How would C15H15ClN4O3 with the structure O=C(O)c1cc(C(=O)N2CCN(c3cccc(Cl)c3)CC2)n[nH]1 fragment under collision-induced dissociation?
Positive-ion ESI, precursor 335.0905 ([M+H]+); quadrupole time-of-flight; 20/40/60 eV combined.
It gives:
dominant, 30-100% | 121.004 [C5HN2O2+] 292.049 [C13H11ClN3O3+] 335.091 [C15H16ClN4O3+]
intermediate, 5-30% | 92.998 108.045 118.066 [C8H8N+] 119.073 [C8H9N+] 139.014 [C5H3N2O3+] 154.042 [C8H9ClN+] 164.046 [C7H6N3O2+] 174.011 182.057 [C7H8N3O3+] 190.061 [C9H8N3O2+] 195.069 [C10H12ClN2+] 197.084 [C10H14ClN2+] 208.072 [C9H10N3O3+] 274.039 [C13H9ClN3O2+] 317.081 [C15H14ClN4O2+]
CCS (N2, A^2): 184.0
